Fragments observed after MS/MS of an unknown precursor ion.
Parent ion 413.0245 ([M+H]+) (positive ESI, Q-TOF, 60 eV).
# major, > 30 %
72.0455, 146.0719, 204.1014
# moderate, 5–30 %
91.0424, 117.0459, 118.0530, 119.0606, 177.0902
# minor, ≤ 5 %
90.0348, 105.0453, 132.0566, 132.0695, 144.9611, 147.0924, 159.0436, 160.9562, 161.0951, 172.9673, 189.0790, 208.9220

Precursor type [M+H]+; M(neutral) = 413.0245 - 1.0073 = 412.0172 Da.
Taking C16H14Cl2N4O3S from the 288 candidates at 10 ppm (+2.1 ppm error, RDBE 11).
Product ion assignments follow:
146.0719 C8H8N3+, loss of C8H7Cl2NO3S
144.9611 C6H3Cl2+, loss of C10H12N4O3S
119.0606 C7H7N2+, loss of C9H8Cl2N2O3S
118.0530 C7H6N2+, loss of C9H9Cl2N2O3S
91.0424 C6H5N+, loss of C10H10Cl2N3O3S
90.0348 C6H4N+, loss of C10H11Cl2N3O3S
Structural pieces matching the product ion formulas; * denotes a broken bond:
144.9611 *c1ccc(Cl)cc1Cl
91.0424 *Nc1ccc(*)cc1
90.0348 *Nc1ccc(*)cc1
Our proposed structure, CN(C)c1nnc(-c2ccc(NS(=O)(=O)c3ccc(Cl)cc3Cl)cc2)o1, matches the formula C16H14Cl2N4O3S.
